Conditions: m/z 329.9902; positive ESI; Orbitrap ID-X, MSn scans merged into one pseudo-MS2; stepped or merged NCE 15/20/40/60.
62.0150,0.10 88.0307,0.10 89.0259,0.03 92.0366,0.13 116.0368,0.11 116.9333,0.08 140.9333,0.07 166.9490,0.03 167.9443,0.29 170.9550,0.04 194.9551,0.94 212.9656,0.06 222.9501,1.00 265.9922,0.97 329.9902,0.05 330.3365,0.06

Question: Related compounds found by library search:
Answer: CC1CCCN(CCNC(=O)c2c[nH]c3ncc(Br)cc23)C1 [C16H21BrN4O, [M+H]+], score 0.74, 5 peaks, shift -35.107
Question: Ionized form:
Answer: [M+H]+
Question: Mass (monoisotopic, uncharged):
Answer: 328.9834
Question: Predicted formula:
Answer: C11H12BrN3O2S
Question: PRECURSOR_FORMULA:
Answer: C11H13BrN3O2S+
Question: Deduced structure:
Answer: C[S+]([O-])CCNC(=O)c1ccc2c(Br)cnn2c1
Question: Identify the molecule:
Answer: 3-bromo-N-(2-methanesulfinylethyl)pyrazolo[1,5-a]pyridine-6-carboxamide
